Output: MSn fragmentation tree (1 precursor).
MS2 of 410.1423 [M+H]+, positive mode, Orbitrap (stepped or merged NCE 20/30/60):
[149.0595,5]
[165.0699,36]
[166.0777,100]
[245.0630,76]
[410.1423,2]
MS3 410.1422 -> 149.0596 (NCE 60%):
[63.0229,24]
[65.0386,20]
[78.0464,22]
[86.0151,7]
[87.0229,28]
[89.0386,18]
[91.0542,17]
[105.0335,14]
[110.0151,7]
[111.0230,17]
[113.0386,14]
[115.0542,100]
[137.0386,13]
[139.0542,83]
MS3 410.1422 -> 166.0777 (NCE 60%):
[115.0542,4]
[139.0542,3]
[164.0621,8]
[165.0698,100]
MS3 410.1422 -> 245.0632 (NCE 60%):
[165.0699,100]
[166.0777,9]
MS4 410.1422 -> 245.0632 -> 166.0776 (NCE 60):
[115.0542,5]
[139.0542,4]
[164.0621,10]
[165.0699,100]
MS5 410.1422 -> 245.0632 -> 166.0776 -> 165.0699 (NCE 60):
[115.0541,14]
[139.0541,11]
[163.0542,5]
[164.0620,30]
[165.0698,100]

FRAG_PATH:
C23H24NO4S+ -(C14H15NO2S)-> C9H9O2+
C23H24NO4S+ -(C10H14NO4S)-> C13H10+
C23H24NO4S+ -(C9H11NO2)-> C14H13O2S+ -(CH3O2S)-> C13H10+ -(H)-> C13H9+
Question: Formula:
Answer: C23H23NO4S
Question: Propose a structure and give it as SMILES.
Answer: c1cc(C)cc(C(=O)NC(c2ccccc2)c2cccc(S(C)(=O)=O)c2)c1OC
